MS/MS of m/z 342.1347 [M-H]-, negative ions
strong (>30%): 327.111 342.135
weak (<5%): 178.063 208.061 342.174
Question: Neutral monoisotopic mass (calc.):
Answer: 343.1420
Question: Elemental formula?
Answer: C19H21NO5
Question: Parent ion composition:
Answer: C19H20NO5-
Question: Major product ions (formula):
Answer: 327.111 C18H17NO5-, 208.061 C10H10NO4-
Question: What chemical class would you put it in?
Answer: Cinnamic acids and derivatives
Question: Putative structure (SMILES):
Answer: c1(O)ccc(CCNC(=O)C=Cc2cc(OC)c(O)c(OC)c2)cc1
Question: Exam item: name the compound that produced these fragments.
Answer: N-Trans-Sinapoyltyramine
Question: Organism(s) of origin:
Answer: Raphanus sativus, Lindera glauca
Question: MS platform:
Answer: Orbitrap ID-X
Question: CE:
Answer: NCE 20
